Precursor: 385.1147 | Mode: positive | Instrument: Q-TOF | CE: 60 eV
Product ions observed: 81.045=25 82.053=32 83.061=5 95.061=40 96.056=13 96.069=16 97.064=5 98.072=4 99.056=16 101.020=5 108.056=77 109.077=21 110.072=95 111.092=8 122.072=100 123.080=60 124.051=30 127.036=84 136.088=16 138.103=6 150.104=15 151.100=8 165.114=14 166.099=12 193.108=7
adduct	[M+H]+
neutral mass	384.1068
precursor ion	C16H19F2N4O3S+
fragments	127.036 C7H5F2+; 96.069 C5H8N2+; 95.061 C5H7N2+; 82.053 C4H6N2+; 81.045 C4H5N2+
formula	C16H18F2N4O3S
smiles	Cn1nccc1N1CCCC(NS(=O)(=O)Cc2c(F)cccc2F)C1=O
